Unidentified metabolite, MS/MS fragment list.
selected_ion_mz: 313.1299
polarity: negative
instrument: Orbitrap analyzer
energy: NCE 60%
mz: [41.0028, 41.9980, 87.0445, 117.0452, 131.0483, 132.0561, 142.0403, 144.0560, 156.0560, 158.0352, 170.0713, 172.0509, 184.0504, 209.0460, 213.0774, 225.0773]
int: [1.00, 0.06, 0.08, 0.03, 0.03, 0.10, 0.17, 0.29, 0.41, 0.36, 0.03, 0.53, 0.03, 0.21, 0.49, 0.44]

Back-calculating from [M-H]-, 313.1299 + 1.0073 yields a neutral mass of 314.1372 Da.
Within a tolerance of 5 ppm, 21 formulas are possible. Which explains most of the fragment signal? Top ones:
C10H19N8O2P +1.0 ppm, 99%
C16H18N4O3 -2.3 ppm, 100%
C9H15FN10O2 +2.6 ppm, 100%
C9H18N10OS -4.5 ppm, 70%
Tied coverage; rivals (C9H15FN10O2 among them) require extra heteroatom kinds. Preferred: C16H18N4O3, -2.3 ppm, RDBE 10.
The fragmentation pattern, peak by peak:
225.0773 C12H9N4O-, loss of C4H8O2
213.0774 C11H9N4O-, loss of C5H8O2
209.0460 C11H5N4O-, loss of C5H12O2
184.0504 C10H6N3O-, loss of C6H11NO2
87.0445 C4H7O2-, loss of C12H10N4O
41.9980 CNO-, loss of C15H17N3O2; cyanate
41.0028 C2HO-, loss of C14H16N4O2
Structural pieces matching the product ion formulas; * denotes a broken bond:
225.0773 *Cc1c(C)[nH]n(-c2nc3ccccc3[nH]2)c1=O
213.0774 *c1c(C)[nH]n(-c2nc3ccccc3[nH]2)c1=O
209.0460 *Cc1c(*)[nH]n(-c2nc3ccccc3[nH]2)c1=O
87.0445 *CC(=O)OCC
Correct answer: CCOC(=O)CCc1c(C)[nH]n(-c2nc3ccccc3[nH]2)c1=O with formula C16H18N4O3
